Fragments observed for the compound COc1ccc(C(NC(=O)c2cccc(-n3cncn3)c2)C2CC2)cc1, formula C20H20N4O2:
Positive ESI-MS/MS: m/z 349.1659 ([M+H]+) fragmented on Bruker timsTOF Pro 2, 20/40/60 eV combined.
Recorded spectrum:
m/z|intensidad
118.079|96
131.048|92
145.064|263
146.074|136
161.097|594
189.076|999
349.167|826
